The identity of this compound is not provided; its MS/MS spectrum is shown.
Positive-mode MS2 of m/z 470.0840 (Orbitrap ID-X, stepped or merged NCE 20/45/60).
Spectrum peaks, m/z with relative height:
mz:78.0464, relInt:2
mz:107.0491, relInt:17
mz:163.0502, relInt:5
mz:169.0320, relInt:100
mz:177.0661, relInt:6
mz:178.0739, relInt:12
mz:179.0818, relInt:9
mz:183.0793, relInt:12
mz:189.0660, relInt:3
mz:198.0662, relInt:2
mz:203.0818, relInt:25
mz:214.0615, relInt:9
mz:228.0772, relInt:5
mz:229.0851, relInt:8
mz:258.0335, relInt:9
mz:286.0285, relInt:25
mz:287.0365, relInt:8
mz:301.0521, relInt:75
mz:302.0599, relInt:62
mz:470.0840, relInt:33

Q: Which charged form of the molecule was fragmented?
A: [M+H]+
Q: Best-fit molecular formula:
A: C22H19N3O5S2
Q: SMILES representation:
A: COc1cc2ncn(-c3cc(OCc4ccccc4S(C)(=O)=O)c(C#N)s3)c2cc1OC
